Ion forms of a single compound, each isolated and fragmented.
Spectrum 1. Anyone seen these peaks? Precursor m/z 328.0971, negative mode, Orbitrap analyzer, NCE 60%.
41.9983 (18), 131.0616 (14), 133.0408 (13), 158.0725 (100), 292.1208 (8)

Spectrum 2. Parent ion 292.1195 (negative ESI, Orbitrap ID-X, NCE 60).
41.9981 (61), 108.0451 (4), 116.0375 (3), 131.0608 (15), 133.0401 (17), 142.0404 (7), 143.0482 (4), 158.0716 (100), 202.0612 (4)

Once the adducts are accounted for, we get 293.1277 from 328.0971 as [M+Cl]-; 293.1268 from 292.1195 as [M-H]-.
FORMULA: C16H15N5O
FRAGMENTS: from the [M+Cl]- precursor, 292.1208 C16H14N5O-; 158.0725 C9H8N3-; 133.0408 C7H5N2O-; 41.9983 CNO-
SMILES: Cc1cc(NC(=O)c2cncc(-c3cnn(C)c3)c2)ccn1
